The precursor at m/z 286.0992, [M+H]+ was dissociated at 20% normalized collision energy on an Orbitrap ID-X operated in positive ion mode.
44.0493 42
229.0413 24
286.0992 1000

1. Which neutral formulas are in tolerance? C16H16NO2P (+0.2 ppm), C17H16ClNO (-0.4 ppm), C9H20ClN3O3S (+1.9 ppm), C8H20N3O4PS (+2.5 ppm), C12H16ClF4N (+4.2 ppm); 16 CHNOPSFCl formulas within 5 ppm
2. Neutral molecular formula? C17H16ClNO
3. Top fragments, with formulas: 44.0493 C2H6N+
4. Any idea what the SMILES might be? CN1CC2c3ccccc3Oc3ccc(Cl)cc3C2C1
5. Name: Asenapine
